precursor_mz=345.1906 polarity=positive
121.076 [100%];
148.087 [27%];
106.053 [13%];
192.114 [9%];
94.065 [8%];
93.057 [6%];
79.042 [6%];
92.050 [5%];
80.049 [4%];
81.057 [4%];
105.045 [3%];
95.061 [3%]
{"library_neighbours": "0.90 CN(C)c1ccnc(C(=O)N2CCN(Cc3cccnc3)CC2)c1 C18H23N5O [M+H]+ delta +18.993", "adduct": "[M+H]+", "candidate_formulas": "C11H21FN10O2 (+0.1 ppm), C16H23F3N4O (+2.7 ppm), C11H30ClN6O2P (-6.7 ppm); 44 CHNOPSFCl formulas within 10 ppm", "formula": "C16H23F3N4O", "fragments": "192.114 C10H14N3O+, 148.087 C8H10N3+, 121.076 C7H9N2+, 106.053 C6H6N2+, 94.065 C6H8N+", "groups": "amide; tertiary amine; pyridine; piperazine; trifluoromethyl", "smiles": "CN(C)c1ccnc(C(=O)N2CCN(CC(F)(F)F)CC2(C)C)c1", "instrument": "Bruker timsTOF Pro 2", "collision_energy": "60 eV", "ccs": "179.8"}
